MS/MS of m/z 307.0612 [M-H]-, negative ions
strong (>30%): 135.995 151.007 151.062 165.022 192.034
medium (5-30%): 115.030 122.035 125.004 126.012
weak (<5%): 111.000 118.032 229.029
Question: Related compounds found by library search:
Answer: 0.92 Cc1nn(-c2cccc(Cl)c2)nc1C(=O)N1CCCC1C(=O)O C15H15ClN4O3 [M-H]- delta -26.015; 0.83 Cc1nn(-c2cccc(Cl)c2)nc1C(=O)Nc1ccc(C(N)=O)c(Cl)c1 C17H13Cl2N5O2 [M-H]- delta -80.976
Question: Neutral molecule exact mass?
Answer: 308.0676
Question: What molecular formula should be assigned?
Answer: C13H13ClN4O3
Question: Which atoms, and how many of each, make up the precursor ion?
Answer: C13H12ClN4O3-
Question: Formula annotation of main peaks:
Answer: 192.034 C9H7ClN3-, 151.062 C6H7N4O-, 111.000 C6H4Cl-
Question: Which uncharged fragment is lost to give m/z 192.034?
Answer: C4H5NO3
Question: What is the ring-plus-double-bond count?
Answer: 9
Question: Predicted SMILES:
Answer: c1(-n2nc(C)c(C(=O)NC(C)C(=O)O)n2)cccc(Cl)c1
Question: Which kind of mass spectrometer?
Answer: Bruker timsTOF Pro 2
Question: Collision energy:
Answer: 40 eV
Question: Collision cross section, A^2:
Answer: 180.8
